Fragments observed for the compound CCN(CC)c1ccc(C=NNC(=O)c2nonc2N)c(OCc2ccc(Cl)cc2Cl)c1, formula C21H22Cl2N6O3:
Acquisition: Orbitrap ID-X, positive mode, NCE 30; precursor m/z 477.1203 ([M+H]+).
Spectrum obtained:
#Peak m/z	Abundance	annotation
318.1433	100	C14H18N6O3+
303.1200	38	C13H15N6O3+
158.9761	12	C7H5Cl2+
306.0447	11	C16H14Cl2NO+
477.1193	6	C21H23Cl2N6O3+
191.1177	6	C11H15N2O+
419.1032	3
